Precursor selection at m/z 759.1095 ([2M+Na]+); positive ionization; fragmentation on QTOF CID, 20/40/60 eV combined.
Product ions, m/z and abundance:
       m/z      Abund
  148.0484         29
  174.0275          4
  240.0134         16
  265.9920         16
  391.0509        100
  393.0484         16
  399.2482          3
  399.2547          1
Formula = C14H16N4O4S2
Fragments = 174.0275 C6H5N3NaO2+, 148.0484 C5H7N3NaO+
Rdbe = 9
Groups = sulfone, urea, thiophene
Smiles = CC1CC(NC(=O)Nc2nccn(C)c2=O)c2ccsc2S1(=O)=O
